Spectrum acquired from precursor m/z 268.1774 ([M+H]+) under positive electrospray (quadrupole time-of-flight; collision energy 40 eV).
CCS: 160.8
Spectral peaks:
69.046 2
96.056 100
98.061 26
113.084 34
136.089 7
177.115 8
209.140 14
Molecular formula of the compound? C12H21N5O2. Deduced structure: CNC(=O)C1(COC)CCCN1Cc1cnn(C)n1.
